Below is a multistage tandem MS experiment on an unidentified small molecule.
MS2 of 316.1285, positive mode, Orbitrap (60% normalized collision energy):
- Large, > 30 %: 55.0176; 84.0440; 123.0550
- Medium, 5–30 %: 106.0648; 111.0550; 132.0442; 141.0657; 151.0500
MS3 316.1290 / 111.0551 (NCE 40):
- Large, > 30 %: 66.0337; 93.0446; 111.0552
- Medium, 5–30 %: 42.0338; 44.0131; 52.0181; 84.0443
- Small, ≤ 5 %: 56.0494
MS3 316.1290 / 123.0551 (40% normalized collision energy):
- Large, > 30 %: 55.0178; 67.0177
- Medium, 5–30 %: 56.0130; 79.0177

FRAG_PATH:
C16H18N3O4+, minus C11H11NO3 gives C5H7N2O+
C16H18N3O4+, minus C10H11NO3 gives C6H7N2O+
{"adduct": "[M+H]+", "formula": "C16H17N3O4", "smiles": "CCOC(=O)c1ccccc1NC(=O)Cn1cnc(C)cc1=O"}
